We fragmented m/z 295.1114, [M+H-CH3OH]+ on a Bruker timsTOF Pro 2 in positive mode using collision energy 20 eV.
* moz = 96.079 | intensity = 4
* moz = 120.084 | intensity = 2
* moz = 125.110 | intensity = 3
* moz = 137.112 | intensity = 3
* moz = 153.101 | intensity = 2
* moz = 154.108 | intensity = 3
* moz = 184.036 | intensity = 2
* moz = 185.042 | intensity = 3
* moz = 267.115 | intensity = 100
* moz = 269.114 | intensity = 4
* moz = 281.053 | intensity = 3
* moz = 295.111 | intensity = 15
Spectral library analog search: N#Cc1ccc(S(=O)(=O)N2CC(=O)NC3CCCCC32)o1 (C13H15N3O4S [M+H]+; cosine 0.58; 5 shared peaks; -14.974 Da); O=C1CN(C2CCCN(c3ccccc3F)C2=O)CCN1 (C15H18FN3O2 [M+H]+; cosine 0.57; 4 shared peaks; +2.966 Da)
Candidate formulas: C15H22N2O4S (+1.0 ppm), C20H19FO3 (-4.6 ppm), C21H17F3 (+6.4 ppm), C13H21F3N2O2S (+8.4 ppm); 53 CHNOPSFCl formulas within 10 ppm
Composition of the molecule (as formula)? C15H22N2O4S
Which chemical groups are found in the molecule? ester, methoxy, tertiary amine, sulfonamide, benzene ring, piperidine
Can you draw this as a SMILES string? COC(=O)C1CCCCN1CCNS(=O)(=O)c1ccccc1
